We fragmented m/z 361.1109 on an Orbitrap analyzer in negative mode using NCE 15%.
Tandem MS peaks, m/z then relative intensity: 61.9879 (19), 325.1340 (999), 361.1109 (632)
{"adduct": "[M+Cl]-", "precursor_ion": "C14H22ClN4O3S-", "fragments": "325.1340 C14H21N4O3S-", "neutral_losses": "ClH (hydrogen chloride) to 325.1340", "formula": "C14H22N4O3S", "rdbe": "6", "groups": "amide; sulfonamide; piperidine; pyrimidine", "smiles": "CCc1ncncc1C(=O)NC1CCN(S(=O)(=O)CC)CC1"}
